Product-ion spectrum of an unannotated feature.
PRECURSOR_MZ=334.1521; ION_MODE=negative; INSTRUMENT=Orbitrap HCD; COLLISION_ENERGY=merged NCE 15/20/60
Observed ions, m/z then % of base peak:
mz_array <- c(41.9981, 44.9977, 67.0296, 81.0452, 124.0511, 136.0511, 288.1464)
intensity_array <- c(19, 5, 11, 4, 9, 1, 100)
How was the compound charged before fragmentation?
[M+HCOO]-
Neutral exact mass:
289.1539
Identify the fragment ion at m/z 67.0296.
C3H3N2-
Deduce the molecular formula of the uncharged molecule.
C14H19N5O2
IHD?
8
Annotation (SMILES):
Cc1cc(=O)[nH]c(NC2CC(Cn3cccn3)CC2O)n1
